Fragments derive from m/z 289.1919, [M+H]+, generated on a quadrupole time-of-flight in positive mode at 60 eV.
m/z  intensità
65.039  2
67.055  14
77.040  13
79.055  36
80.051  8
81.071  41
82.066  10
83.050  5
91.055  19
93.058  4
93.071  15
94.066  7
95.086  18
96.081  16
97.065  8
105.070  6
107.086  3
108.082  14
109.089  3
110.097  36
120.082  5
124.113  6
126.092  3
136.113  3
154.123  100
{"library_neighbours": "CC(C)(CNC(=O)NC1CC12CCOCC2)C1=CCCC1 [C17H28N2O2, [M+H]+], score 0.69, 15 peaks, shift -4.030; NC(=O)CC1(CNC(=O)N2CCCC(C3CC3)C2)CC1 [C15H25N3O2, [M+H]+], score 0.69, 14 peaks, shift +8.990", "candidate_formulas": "C17H24N2O2 (+2.9 ppm), C16H29ClO2 (-3.4 ppm), C12H25ClN6 (+5.9 ppm), C10H21FN8O (+8.3 ppm); 11 CHNOPSFCl formulas within 10 ppm", "formula": "C17H24N2O2", "fragments": "154.123 C9H16NO+; 110.097 C7H12N+; 96.081 C6H10N+; 95.086 C7H11+; 93.071 C7H9+; 91.055 C7H7+; 81.071 C6H9+; 79.055 C6H7+", "smiles": "C1N(CC(=O)Nc2ccc(C)cc2)CCC12CCOCC2"}
